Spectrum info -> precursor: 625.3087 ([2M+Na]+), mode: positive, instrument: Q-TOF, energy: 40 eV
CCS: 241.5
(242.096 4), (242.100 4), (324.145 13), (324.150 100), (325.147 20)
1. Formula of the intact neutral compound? C17H20FN3O
2. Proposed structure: Cc1cnn(CCC(=O)NC(c2ccc(F)cc2)C2CC2)c1
3. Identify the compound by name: N-[cyclopropyl(4-fluorophenyl)methyl]-3-(4-methyl-1H-pyrazol-1-yl)propanamide
